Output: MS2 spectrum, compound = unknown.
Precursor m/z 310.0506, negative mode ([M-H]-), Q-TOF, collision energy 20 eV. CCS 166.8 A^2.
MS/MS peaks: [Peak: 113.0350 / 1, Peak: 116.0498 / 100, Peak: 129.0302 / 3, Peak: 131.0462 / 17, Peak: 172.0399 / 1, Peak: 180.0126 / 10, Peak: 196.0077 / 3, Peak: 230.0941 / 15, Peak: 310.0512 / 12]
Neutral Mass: 311.0576
Precursor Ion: C12H12N3O5S-
Fragments: 180.0126 C8H6NO2S-, 131.0462 C4H7N2O3-, 116.0498 C8H6N-
Formula: C12H13N3O5S
Rdbe: 8
Groups: carboxylic acid, amide, nitrile, sulfonamide, benzene ring
Smiles: N#Cc1ccc(CS(=O)(=O)NCC(=O)NCC(=O)O)cc1
